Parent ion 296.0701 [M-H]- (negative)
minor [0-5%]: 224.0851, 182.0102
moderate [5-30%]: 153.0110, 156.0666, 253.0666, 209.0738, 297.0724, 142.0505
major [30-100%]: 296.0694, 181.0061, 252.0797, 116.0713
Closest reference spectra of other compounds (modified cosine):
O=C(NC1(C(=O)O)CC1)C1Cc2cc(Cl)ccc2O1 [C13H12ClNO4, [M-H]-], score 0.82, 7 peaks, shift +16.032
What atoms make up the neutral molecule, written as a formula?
C14H16ClNO4
What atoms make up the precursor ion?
C14H15ClNO4-
Note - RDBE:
7
Any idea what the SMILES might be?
CC(C)C(NC(=O)C1Cc2cc(Cl)ccc2O1)C(=O)O
MS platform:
Bruker timsTOF Pro 2
Collision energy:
20 eV
CCS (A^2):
173.2
